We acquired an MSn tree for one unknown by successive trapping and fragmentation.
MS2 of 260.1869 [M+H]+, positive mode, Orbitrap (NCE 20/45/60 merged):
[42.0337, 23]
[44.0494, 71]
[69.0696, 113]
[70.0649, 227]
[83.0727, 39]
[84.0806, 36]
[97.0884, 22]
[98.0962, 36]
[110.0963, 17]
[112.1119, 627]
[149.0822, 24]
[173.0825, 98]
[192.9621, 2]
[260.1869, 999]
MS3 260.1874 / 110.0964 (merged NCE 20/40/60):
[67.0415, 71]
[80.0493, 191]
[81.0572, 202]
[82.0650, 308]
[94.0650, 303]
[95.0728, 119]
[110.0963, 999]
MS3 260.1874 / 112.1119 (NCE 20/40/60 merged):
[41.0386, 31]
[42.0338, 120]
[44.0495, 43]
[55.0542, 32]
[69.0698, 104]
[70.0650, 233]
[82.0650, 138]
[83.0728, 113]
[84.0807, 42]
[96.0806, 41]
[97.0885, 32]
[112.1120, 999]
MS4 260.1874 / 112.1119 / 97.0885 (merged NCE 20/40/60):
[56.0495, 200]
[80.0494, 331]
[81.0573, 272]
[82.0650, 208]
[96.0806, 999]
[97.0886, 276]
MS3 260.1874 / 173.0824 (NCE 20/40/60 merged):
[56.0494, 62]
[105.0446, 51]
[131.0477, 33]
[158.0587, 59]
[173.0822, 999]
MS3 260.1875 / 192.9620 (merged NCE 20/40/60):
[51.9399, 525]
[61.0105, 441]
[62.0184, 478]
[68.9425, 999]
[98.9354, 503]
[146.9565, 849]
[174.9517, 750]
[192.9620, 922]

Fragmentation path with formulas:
C14H22N5+, minus C7H10N4 gives C7H12N+
C14H22N5+, minus C7H8N4 gives C7H14N+, minus CH3 gives C6H11N+
C14H22N5+, minus C5H13N gives C9H9N4+
FORMULA: C14H21N5
SMILES: CC1CCN(C)CC1N(C)c1ncnc2[nH]ccc12
